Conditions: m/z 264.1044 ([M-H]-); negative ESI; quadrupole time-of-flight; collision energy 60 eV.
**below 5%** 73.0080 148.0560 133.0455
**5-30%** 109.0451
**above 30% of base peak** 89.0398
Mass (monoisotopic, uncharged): 265.1114
Which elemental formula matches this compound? C14H16FNO3
Can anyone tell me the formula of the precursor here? C14H15FNO3-
Major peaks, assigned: 109.0451 C7H6F-, 89.0398 C7H5-
Structure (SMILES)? C(C(=O)O)N(CC1CC1)C(=O)c1ccc(C)c(F)c1
